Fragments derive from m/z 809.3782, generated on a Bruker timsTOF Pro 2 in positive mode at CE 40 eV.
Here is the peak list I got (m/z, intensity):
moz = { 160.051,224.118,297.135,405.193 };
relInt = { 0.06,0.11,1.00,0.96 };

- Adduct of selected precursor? [2M+H]+
- MolecularFormula: C23H24N4O3
- Fragment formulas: 405.193 C23H25N4O3+, 297.135 C16H17N4O2+, 160.051 C8H6N3O+
- Double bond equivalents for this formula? 14
- SMILES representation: Cc1ccn2ncc(C(=O)NC3C4CCC(C4)C3C(=O)OCc3ccccc3)c2n1
